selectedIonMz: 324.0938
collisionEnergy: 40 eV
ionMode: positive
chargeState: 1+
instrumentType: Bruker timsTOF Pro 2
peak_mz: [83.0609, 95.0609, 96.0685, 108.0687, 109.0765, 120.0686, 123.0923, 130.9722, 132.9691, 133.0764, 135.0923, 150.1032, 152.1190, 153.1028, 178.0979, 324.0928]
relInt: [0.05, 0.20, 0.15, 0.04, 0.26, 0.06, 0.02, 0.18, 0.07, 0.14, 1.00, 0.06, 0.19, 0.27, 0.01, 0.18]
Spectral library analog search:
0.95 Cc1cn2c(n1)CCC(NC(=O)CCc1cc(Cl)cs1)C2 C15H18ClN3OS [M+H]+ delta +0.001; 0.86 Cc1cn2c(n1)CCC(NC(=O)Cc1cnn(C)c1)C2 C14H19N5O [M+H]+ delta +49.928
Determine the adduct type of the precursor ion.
[M+H]+
Formula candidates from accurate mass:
C7H20Cl2FN7S (+1.0 ppm), C8H17F4N5S2 (+1.2 ppm), C15H18ClN3OS (+1.9 ppm); 68 CHNOPSFCl formulas within 10 ppm
Which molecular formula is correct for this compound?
C15H18ClN3OS
Can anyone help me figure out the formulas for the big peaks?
135.0923 C8H11N2+, 109.0765 C6H9N2+, 95.0609 C5H7N2+
Connectivity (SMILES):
c12nc(C)cn1CC(NC(=O)CCc1ccc(Cl)s1)CC2
